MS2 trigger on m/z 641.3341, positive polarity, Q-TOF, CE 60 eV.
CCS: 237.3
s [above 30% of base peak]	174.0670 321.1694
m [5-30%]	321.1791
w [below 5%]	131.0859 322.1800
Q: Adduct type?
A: [2M+H]+
Q: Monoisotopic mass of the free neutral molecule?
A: 320.1637
Q: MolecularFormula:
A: C19H20N4O
Q: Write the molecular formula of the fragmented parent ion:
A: C38H41N8O2+
Q: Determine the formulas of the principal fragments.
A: 321.1694 C19H21N4O+; 174.0670 C9H8N3O+; 131.0859 C10H11+
Q: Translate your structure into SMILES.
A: CC1Cc2ccccc2CN1C(=O)NCc1ccn2ccnc2c1
